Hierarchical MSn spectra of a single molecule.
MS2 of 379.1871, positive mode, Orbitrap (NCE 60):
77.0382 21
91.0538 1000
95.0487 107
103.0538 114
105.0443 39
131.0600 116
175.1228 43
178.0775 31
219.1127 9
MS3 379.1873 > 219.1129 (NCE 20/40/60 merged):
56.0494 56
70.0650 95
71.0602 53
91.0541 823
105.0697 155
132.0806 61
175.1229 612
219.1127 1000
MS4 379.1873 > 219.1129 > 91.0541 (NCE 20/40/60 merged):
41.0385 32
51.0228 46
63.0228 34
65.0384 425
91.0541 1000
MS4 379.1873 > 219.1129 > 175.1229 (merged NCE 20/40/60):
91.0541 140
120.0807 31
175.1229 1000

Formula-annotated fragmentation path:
C20H23N6O2+ -(C8H8N4)-> C12H15N2O2+ -(C5H8N2O2)-> C7H7+
C20H23N6O2+ -(C8H8N4)-> C12H15N2O2+ -(CO2)-> C11H15N2+
- How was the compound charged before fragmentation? [M+H]+
- What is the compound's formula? C20H22N6O2
- Which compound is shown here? Benzyl 4-(phenyl(1H-tetrazol-5-yl)methyl)piperazine-1-carboxylate
- SMILES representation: O=C(OCc1ccccc1)N1CCN(C(c2ccccc2)c2nn[nH]n2)CC1
